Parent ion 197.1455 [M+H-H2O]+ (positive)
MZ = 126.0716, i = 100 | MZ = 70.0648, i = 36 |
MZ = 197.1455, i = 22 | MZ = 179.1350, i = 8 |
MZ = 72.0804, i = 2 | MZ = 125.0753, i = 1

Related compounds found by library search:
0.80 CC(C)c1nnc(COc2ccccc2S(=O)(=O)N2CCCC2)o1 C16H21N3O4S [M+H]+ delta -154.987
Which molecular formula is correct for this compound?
C9H19BN2O3
Resolved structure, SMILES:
CC(C)C(N)C(=O)N1CCCC1B(O)O
Putative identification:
Talabostat
Instrument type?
Orbitrap ID-X
Collision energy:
NCE 20
